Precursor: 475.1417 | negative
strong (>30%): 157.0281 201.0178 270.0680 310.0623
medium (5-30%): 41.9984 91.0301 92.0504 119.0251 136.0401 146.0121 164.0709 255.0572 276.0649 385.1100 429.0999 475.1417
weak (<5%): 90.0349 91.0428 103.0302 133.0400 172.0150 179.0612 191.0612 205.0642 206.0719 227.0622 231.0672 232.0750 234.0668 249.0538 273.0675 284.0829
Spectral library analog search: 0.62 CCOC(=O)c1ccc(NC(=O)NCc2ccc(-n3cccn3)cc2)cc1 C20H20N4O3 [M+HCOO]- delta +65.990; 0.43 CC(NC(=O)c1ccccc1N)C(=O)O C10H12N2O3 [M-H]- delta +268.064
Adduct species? [M-H]-
Which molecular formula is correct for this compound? C25H21FN4O5
Assign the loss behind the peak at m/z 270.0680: C11H11NO3
Translate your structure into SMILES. CCOC(=O)c1ccccc1NC(=O)Cn1c(=O)n(Cc2ccc(F)cc2)c(=O)c2ncccc21
Instrument: Orbitrap ID-X, MSn scans merged into one pseudo-MS2
Collision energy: NCE 20/30/40/60 merged
